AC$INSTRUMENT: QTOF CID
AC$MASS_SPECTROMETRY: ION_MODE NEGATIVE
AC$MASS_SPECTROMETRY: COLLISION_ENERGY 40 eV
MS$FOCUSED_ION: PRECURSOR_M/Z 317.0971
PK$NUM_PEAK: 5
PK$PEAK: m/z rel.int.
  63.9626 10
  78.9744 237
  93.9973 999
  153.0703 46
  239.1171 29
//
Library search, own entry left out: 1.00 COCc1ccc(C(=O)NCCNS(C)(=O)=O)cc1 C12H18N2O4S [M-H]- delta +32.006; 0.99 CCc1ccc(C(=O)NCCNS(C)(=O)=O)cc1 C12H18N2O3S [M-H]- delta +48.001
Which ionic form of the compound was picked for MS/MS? [M-H]-
Formulas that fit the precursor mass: C16H18N2O3S (+1.8 ppm), C15H20ClFO4 (+3.0 ppm), C14H23O4PS (-3.4 ppm), C18H19ClO3 (+6.6 ppm); 65 CHNOPSFCl formulas within 10 ppm
What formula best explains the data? C16H18N2O3S
Resolved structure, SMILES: CS(=O)(=O)NCCNC(=O)c1ccc(-c2ccccc2)cc1
What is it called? N-(2-methanesulfonamidoethyl)-[1,1'-biphenyl]-4-carboxamide
